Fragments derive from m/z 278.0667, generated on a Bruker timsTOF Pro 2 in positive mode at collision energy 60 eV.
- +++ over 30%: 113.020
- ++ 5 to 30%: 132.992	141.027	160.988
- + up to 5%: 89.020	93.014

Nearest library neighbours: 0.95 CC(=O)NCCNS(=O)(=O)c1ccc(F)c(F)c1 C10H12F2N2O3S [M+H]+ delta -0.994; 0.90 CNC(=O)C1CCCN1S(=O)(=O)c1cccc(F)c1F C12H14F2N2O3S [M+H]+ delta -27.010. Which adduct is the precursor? [M+H]+. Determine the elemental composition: C11H13F2NO3S. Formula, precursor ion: C11H14F2NO3S+. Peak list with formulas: 160.988 C6H3F2OS+; 113.020 C6H3F2+; 93.014 C6H2F+. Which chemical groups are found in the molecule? amide; sulfone; benzene ring; aryl fluoride. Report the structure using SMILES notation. CC(=O)NCCCS(=O)(=O)c1ccc(F)c(F)c1.
